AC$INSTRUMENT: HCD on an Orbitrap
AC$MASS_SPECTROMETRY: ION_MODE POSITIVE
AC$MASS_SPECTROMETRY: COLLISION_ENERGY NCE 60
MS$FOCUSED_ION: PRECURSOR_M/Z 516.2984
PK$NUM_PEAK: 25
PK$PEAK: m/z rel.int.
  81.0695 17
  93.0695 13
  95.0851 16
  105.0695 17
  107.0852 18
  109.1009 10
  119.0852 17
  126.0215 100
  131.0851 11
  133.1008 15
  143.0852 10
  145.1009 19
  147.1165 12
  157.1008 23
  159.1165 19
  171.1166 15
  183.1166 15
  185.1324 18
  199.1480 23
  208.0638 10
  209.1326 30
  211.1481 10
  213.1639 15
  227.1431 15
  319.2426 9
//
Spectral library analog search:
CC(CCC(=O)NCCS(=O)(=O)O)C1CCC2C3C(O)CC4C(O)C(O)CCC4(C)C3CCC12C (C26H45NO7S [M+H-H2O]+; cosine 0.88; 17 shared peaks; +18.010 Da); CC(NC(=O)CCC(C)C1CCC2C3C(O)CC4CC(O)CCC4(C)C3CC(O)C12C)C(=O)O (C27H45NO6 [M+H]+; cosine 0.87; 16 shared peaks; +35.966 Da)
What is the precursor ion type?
[M+H]+
Monoisotopic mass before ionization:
515.2917
Neutral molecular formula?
C26H45NO7S
Annotate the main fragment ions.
199.1480 C15H19+, 157.1008 C12H13+, 126.0215 C2H8NO3S+
Which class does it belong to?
Lipids and lipid-like molecules > Steroids and steroid derivatives
Natural-product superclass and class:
Terpenoids / Steroids / Cholane steroids
Identify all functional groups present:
amide, alcohol, sulfonic acid, steroid-type tetracycle
In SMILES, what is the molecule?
CC(CCC(=O)NCCS(=O)(=O)O)C1CCC2C3C(O)CC4CC(O)CCC4(C)C3CC(O)C12C
Record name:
Taurocholic acid
Taxa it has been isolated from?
Homo sapiens
